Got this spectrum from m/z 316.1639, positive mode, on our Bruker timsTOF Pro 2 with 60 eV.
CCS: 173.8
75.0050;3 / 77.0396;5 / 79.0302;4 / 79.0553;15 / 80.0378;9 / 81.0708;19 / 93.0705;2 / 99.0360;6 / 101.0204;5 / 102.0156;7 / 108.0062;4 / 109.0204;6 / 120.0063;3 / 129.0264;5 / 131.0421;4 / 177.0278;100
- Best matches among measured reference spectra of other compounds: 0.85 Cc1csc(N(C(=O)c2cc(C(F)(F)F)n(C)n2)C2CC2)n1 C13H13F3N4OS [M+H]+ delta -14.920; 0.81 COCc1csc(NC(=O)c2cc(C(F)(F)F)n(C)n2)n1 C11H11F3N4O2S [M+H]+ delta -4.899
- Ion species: [M+H]+
- Composition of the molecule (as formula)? C15H20F3N3O
- RDB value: 6
- Anyone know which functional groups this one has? amide, pyrazole, trifluoromethyl
- Assigned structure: CC(C)C1N(C(=O)c2cc(C(F)(F)F)nn2C)CC12CCC2
- Name: 2-[1-methyl-3-(trifluoromethyl)-1H-pyrazole-5-carbonyl]-1-(propan-2-yl)-2-azaspiro[3.3]heptane
